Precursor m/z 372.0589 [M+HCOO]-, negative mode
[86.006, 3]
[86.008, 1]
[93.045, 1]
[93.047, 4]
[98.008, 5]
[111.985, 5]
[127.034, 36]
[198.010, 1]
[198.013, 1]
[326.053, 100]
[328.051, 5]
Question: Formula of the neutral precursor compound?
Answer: C14H15ClFN3OS
Question: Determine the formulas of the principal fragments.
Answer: 326.053 C14H14ClFN3OS-; 127.034 C5H7N2S-
Question: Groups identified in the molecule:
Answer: urea; benzene ring; thiazole; aryl fluoride; aryl chloride
Question: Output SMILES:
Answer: n1cc(CNC(=O)NC(C)c2ccc(F)cc2Cl)sc1C
Question: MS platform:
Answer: Bruker timsTOF Pro 2
Question: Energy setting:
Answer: stepped 20/40/60 eV
Question: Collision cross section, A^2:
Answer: 184.8
